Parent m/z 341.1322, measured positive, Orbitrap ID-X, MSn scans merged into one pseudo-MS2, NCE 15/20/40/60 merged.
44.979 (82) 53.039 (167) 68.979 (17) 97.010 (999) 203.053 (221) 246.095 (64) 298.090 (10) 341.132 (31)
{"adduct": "[M+H]+", "candidate_formulas": "C19H20N2O2S (+1.1 ppm), C11H21F5N2O2S (+1.6 ppm), C14H20F4N2OS (+4.9 ppm); 33 CHNOPSFCl formulas within 5 ppm", "formula": "C19H20N2O2S", "fragments": "246.095 C14H16NOS+; 203.053 C12H11OS+; 97.010 C5H5S+", "smiles": "c1ccc(OCCNCc2ccc(OCc3cccs3)cc2)nc1"}
